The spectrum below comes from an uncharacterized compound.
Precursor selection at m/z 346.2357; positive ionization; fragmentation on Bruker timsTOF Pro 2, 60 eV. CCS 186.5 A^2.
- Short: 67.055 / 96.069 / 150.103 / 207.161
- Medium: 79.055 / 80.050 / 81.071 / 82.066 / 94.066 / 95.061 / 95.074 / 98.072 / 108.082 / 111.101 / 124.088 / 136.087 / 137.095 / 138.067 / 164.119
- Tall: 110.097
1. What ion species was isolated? [M+H]+
2. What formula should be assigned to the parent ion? C17H28N7O+
3. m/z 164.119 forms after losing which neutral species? C8H14N4O
4. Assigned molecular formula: C17H27N7O
5. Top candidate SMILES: Cc1cc(NC(=O)CN2CCCC(Cn3nc(C)nc3C)C2)n(C)n1
